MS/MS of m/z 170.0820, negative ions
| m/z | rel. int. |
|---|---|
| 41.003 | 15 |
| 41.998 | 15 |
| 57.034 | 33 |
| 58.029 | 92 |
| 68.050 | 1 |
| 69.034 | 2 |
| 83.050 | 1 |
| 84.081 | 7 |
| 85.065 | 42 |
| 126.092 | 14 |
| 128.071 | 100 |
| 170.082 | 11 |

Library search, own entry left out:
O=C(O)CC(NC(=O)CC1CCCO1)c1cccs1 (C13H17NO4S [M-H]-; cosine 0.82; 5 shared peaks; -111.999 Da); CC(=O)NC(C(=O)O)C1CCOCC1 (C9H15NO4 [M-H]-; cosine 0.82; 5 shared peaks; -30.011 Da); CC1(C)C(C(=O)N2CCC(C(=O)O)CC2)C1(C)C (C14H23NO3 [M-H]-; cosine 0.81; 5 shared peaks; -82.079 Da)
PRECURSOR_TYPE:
[M-H]-
Candidate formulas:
C8H13NO3 (-1.6 ppm)
Write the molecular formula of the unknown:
C8H13NO3
Determine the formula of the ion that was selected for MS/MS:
C8H12NO3-
Fragment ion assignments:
128.071 C6H10NO2-, 85.065 C5H9O-, 58.029 C2H4NO-, 57.034 C3H5O-, 41.003 C2HO-
Assign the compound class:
Organic acids and derivatives > Carboxylic acids and derivatives
Annotation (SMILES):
O=C(O)C(C)(NC(C)=O)C1CC1
Instrument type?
Orbitrap ID-X
Which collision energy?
NCE 30%
